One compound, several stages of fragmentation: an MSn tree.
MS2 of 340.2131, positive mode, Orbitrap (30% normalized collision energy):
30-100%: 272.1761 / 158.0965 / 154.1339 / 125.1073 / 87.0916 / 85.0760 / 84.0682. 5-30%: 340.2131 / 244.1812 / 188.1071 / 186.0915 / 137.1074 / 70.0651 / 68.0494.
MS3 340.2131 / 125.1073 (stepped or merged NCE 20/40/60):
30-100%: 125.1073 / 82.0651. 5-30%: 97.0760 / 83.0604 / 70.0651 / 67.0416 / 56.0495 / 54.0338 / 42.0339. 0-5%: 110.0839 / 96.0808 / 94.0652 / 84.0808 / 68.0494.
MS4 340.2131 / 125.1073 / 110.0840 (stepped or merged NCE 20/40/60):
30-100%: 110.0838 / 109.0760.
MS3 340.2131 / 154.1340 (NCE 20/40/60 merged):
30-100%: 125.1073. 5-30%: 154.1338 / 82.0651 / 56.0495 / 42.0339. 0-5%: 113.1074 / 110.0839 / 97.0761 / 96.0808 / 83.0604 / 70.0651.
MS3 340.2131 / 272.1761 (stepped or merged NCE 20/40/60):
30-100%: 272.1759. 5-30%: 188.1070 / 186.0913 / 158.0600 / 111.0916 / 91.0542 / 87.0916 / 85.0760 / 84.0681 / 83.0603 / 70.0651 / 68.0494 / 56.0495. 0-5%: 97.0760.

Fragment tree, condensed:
C19H26N5O+, minus C12H13N3O gives C7H13N2+, minus CH3 gives C6H10N2+
C19H26N5O+, minus C11H10N2O gives C8H16N3+
C19H26N5O+, minus C3H4N2 gives C16H22N3O+
Q: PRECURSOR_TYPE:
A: [M+H]+
Q: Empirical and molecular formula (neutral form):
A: C19H25N5O
Q: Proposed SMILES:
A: O=C(C(c1ccccc1)n1cccn1)N1CCC(N2CCNCC2)C1
